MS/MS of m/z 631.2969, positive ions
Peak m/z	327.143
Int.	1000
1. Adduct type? [2M+Na]+
2. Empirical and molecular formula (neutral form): C15H20N4O3
3. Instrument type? Bruker timsTOF Pro 2
4. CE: 20 eV
5. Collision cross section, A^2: 239.8
